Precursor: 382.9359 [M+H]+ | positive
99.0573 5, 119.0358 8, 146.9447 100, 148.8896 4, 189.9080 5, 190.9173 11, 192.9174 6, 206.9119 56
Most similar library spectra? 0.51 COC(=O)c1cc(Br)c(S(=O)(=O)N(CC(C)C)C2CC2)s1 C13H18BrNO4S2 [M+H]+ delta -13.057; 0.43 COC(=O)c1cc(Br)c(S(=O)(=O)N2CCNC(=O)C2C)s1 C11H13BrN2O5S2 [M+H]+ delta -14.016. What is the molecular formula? C10H11BrN2O5S2. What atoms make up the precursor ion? C10H12BrN2O5S2+. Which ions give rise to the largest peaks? 206.9119 C5H4BrO2S+; 190.9173 C5H4BrOS+; 189.9080 C5H3BrOS+. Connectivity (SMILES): COC(=O)c1cc(Br)c(S(=O)(=O)N2CCNC(=O)C2)s1. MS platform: Bruker timsTOF Pro 2. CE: 60 eV. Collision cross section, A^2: 176.4.
